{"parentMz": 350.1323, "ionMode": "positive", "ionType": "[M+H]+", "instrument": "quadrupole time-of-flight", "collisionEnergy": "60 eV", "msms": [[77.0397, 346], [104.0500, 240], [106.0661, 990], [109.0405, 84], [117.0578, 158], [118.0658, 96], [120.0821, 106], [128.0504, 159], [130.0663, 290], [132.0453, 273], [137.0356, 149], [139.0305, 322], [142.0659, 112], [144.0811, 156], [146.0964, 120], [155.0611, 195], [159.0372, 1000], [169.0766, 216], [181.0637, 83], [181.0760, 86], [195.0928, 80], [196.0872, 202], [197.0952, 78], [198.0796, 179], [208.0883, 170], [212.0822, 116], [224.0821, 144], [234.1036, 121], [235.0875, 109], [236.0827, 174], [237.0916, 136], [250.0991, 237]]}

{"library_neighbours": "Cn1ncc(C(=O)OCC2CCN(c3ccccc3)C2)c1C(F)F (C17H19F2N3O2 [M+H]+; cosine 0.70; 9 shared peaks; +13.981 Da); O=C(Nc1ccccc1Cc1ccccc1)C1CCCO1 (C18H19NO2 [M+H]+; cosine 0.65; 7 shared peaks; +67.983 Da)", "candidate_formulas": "C12H15N9O4 (+0.9 ppm), C17H17F2N3O3 (+3.5 ppm), C15H14F3N7 (-3.6 ppm), C9H22ClF2N7OS (-3.7 ppm), C16H19N3O6 (-6.8 ppm); 75 CHNOPSFCl formulas within 10 ppm", "formula": "C17H17F2N3O3", "fragments": "169.0766 C8H10FN2O+; 159.0372 C6H5F2N2O+; 155.0611 C7H8FN2O+; 139.0305 C6H4FN2O+; 104.0500 C7H6N+", "smiles": "Cn1ncc(C(=O)OCC2CC(=O)N(c3ccccc3)C2)c1C(F)F"}
